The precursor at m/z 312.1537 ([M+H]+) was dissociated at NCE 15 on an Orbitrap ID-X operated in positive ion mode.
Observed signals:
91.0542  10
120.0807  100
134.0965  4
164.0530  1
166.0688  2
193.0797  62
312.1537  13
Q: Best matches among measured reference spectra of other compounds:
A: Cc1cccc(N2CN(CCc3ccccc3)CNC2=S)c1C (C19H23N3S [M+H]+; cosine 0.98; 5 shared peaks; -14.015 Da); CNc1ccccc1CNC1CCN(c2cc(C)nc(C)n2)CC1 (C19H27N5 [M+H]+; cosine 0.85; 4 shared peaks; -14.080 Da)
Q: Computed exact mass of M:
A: 311.1456
Q: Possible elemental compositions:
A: C12H20F3N3O3 (+2.4 ppm), C18H21N3S (+2.6 ppm), C12H23F2N3O2S (-4.8 ppm); 13 CHNOPSFCl formulas within 5 ppm
Q: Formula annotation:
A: C18H21N3S
Q: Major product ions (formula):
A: 193.0797 C10H13N2S+; 134.0965 C9H12N+; 120.0807 C8H10N+; 91.0542 C7H7+
Q: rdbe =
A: 10
Q: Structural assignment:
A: S=C1NCN(Cc2ccccc2)CN1c1ccccc1CC
